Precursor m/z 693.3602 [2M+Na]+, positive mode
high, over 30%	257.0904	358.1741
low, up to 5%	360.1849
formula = C17H25N3O4
fragments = 358.1741 C17H25N3NaO4+, 257.0904 C12H14N2NaO3+
rdbe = 7
smiles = c1cc(CNC(=O)N2CCC(C)(O)C2)cc(OCC(=O)N(C)C)c1
instrument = Bruker timsTOF Pro 2
collision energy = 60 eV
ccs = 252.6
